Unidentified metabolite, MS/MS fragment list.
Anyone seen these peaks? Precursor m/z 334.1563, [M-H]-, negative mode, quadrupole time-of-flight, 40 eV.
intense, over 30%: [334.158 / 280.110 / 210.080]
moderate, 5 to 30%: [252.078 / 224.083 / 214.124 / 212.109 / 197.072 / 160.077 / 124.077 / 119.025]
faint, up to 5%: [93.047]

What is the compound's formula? C20H21N3O2
Which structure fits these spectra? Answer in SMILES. O=C(Nc1ccncc1)c1ccc(CNC(=O)C2CC=CCC2)cc1
